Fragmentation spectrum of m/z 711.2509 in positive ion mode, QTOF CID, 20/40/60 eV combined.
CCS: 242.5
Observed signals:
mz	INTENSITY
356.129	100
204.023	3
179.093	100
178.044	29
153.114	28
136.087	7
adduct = [2M+H]+
formula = C16H17N7OS
fragments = 356.129 C16H18N7OS+, 204.023 C9H6N3OS+, 179.093 C8H11N4O+, 178.044 C8H8N3S+, 153.114 C7H13N4+, 136.087 C7H10N3+
smiles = Cn1c(CNC(=O)Nc2nc(-c3cccnc3)cs2)nnc1C1CC1
